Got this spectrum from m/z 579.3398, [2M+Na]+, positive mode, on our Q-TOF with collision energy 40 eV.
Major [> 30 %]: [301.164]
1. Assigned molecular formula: C14H22N4O2
2. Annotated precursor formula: C28H44N8NaO4+
3. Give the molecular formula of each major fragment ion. 301.164 C14H22N4NaO2+
4. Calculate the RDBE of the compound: 6
